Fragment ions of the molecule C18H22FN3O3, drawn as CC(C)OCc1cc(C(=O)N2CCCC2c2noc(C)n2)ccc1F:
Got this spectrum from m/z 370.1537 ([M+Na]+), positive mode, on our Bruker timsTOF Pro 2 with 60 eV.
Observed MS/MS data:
{"msms": {"109.046": [100, "C7H6F+"],"137.040": [73, "C8H6FO+"],"107.030": [14, "C7H4F+"],"83.028": 4,"153.035": [2, "C8H6FO2+"],"89.038": [2, "C7H5+"]}}
CCS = 196.4
